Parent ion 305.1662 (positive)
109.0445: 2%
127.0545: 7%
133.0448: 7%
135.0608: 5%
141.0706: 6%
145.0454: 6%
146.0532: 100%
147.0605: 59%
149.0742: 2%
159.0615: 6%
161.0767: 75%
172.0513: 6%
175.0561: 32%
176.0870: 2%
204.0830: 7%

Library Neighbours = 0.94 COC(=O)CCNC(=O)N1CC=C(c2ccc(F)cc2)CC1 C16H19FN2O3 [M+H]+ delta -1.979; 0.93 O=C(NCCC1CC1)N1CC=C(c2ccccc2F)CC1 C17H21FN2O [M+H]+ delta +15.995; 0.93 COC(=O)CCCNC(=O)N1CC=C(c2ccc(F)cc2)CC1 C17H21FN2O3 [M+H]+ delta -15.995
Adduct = [M+H]+
Formula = C17H21FN2O2
Groups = urea; benzene ring; aryl fluoride
Smiles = O=C(NCC1CCCO1)N1CC=C(c2ccc(F)cc2)CC1
Name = 4-(4-fluorophenyl)-N-[(oxolan-2-yl)methyl]-1,2,3,6-tetrahydropyridine-1-carboxamide
Instrument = Bruker timsTOF Pro 2
Collision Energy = 40 eV
Ccs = 176.4
